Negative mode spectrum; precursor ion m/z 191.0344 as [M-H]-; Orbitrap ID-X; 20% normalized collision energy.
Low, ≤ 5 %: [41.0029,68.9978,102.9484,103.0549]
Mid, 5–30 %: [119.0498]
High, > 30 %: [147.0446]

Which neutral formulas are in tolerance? C5H9ClN4O2 (+1.4 ppm), C10H8O4 (-3.0 ppm), C5H8F4O3 (+3.7 ppm), C11H9FS (+4.0 ppm); 5 CHNOPSFCl formulas within 5 ppm. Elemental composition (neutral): C10H8O4. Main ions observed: 147.0446 C9H7O2-, 119.0498 C8H7O-. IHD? 7. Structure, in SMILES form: O=C(O)C1=Cc2cccc(O)c2OC1.
